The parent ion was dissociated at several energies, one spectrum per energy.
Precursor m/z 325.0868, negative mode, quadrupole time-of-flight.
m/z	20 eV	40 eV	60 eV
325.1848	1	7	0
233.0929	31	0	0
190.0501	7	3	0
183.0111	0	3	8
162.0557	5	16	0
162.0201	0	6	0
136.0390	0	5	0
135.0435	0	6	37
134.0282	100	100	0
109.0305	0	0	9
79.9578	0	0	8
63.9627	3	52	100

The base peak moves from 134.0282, C4H8NO2S-, at the lowest energy to 63.9627, O2S-, at the highest.
adduct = [M-H]-
fragments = 233.0929 C12H13N2O3-; 162.0557 C9H8NO2-; 135.0435 C8H7O2-; 134.0282 C4H8NO2S-; 63.9627 O2S-
formula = C14H18N2O5S
smiles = c1c(CNC(=O)N2CCS(=O)(=O)CC2)ccc2c1OCCO2
name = N-[(2,3-dihydro-1,4-benzodioxin-6-yl)methyl]-1,1-dioxo-1lambda6-thiomorpholine-4-carboxamide
